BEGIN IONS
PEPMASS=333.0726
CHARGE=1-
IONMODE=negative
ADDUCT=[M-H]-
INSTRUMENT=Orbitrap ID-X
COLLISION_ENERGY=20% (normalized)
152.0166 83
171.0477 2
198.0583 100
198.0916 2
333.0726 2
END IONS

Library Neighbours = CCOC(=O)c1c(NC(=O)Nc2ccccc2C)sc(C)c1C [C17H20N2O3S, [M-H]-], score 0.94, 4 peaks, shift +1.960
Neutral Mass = 334.0810
Formula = C16H18N2O2S2
Smiles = CCOC(=O)c1c(NC(=S)Nc2ccccc2)sc(C)c1C
